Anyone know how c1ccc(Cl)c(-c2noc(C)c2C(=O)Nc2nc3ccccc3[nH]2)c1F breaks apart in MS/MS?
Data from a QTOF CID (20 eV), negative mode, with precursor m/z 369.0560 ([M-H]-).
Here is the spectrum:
{"ms2": [[258.0673,3.1],[266.0505,3.5],[294.0450,3.3],[307.0404,4.4],[313.0738,6.3,"C18H9N4O2-"],[333.0802,11.4,"C18H10FN4O2-"],[349.0504,100.0,"C18H10ClN4O2-"]]}
Ion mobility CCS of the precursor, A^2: 184.9
